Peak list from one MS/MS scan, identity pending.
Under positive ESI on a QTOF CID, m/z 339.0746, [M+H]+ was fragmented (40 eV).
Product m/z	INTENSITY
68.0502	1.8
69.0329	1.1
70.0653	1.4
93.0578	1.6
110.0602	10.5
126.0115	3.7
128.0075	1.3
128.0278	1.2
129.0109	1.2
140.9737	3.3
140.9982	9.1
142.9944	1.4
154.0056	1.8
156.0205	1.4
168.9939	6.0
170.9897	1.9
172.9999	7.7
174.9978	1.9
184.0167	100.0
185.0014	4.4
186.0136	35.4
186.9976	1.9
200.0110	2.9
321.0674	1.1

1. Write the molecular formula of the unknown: C15H15ClN2O5
2. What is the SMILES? COc1cc(NC(=O)Cc2c(C)noc2C)c(Cl)cc1C(=O)O
3. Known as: 5-chloro-4-[2-(3,5-dimethyl-1,2-oxazol-4-yl)acetamido]-2-methoxybenzoic acid
